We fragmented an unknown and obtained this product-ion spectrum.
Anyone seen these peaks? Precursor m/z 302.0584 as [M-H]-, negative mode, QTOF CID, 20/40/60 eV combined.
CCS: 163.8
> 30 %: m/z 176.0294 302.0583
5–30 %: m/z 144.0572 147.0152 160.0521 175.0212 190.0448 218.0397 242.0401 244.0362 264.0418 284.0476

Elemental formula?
C12H12F3N3OS
Any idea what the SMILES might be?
OC(CSc1nnc(-c2ccccc2)[nH]1)CC(F)(F)F
